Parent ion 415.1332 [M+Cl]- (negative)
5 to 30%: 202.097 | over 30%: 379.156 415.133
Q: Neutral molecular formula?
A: C21H21FN4O2
Q: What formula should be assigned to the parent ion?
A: C21H21ClFN4O2-
Q: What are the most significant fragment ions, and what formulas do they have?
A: 379.156 C21H20FN4O2-
Q: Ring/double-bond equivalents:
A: 13
Q: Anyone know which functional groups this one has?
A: lactam, urea, benzene ring, indole, aryl fluoride
Q: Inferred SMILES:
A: O=C(NCCc1c[nH]c2ccccc12)NC1CC(=O)N(c2ccc(F)cc2)C1
Q: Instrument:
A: Orbitrap ID-X
Q: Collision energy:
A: NCE 15
